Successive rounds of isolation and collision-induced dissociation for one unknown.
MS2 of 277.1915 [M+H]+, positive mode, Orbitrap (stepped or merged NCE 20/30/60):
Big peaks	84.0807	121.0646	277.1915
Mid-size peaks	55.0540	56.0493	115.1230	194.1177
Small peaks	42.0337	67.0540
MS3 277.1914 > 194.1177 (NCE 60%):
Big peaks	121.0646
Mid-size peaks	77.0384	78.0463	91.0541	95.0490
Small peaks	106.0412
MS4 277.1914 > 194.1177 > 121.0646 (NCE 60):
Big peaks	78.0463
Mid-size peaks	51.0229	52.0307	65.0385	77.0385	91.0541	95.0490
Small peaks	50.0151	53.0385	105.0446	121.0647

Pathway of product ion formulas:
C16H25N2O2+ -(C5H9N)-> C11H16NO2+ -(C3H7NO)-> C8H9O+
Elemental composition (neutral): C16H24N2O2. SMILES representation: COc1ccc(CCC(=O)N(C)C2CCNCC2)cc1. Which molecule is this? 3-(4-methoxyphenyl)-N-methyl-N-(piperidin-4-yl)propanamide.
